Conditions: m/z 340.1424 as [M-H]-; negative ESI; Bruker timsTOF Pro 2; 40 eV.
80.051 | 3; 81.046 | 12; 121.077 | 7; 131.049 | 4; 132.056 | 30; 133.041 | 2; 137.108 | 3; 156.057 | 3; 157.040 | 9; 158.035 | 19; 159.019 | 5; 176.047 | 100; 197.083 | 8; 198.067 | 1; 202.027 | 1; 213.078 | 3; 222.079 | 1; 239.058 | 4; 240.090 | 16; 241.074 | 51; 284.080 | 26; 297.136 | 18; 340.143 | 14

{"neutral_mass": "341.1488", "formula": "C17H19N5O3", "fragments": "284.080 C13H10N5O3-, 240.090 C12H10N5O-, 176.047 C8H6N3O2-, 158.035 C8H4N3O-, 132.056 C7H6N3-", "neutral_losses": "C4H8 (butene) to 284.080", "smiles": "Cc1cc(C(=O)Nc2ccc(-c3noc(=O)[nH]3)cc2)nn1C(C)(C)C"}
